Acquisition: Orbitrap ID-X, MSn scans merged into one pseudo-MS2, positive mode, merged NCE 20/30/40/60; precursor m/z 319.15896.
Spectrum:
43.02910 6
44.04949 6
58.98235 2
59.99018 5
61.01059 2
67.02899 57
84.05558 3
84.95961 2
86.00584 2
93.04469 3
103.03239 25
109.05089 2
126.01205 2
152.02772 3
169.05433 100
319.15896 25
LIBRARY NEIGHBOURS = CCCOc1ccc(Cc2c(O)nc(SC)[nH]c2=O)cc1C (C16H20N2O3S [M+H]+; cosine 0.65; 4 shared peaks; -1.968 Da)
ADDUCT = [M+H]+
FORMULA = C16H22N4OS
SMILES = c1(N)cc(N)nc(SCCOc2cc(C)ccc2C(C)C)n1
